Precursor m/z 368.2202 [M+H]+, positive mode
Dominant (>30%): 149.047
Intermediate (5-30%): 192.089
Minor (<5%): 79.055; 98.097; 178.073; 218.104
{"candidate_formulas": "C19H25N7O (+2.4 ppm), C23H29NO3 (-5.0 ppm), C15H31ClFN5O2 (-5.7 ppm); 36 CHNOPSFCl formulas within 10 ppm", "formula": "C19H25N7O", "precursor_ion": "C19H26N7O+", "rdbe": "11", "groups": "tertiary amine; pyridine; pyrazole; pyrimidine", "smiles": "CN(Cc1ccccn1)C1CCCN(c2nc3c(cnn3C)c(=O)[nH]2)CC1", "instrument": "Bruker timsTOF Pro 2", "collision_energy": "60 eV", "ccs": "181.2"}
